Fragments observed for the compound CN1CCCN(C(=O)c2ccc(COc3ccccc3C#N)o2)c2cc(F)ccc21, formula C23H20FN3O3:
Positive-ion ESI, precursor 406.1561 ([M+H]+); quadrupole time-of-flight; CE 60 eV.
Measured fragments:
80.027;14%, 108.022;21%, 110.041;12% C6H5FN+, 115.055;16%, 148.057;17% C9H7FN+, 151.068;100% C8H8FN2+, 162.073;14% C10H9FN+, 165.084;10% C9H10FN2+, 170.061;23%, 179.063;17% C9H8FN2O+, 180.107;49% C10H13FN2+, 198.056;9%
